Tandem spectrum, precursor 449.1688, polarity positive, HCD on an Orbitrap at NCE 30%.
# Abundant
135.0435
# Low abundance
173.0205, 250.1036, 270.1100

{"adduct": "[M+H]+", "neutral_mass": "448.1610", "formula": "C23H23F3N2O4", "smiles": "CC1(C(=O)NCc2ccc3c(c2)OCO3)CCN(C(=O)c2ccccc2C(F)(F)F)CC1", "name": "N-[(2H-1,3-BENZODIOXOL-5-YL)METHYL]-4-METHYL-1-[2-(TRIFLUOROMETHYL)BENZOYL]PIPERIDINE-4-CARBOXAMIDE"}
